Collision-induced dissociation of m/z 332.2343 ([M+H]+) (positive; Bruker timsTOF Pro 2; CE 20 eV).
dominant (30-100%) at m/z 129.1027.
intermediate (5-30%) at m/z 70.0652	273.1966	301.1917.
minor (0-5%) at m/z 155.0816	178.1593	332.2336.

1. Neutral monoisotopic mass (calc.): 331.2260
2. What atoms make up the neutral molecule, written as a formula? C19H29N3O2
3. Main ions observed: 301.1917 C18H25N2O2+, 273.1966 C17H25N2O+, 129.1027 C6H13N2O+, 70.0652 C4H8N+
4. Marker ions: 70.0652 = pyrrolinium (proline/pyrrolidine immonium)
5. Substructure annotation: amide, urea, benzene ring, pyrrolidine
6. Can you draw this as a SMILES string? CNC(=O)C1CCCN1C(=O)NCC(Cc1ccccc1)C(C)C
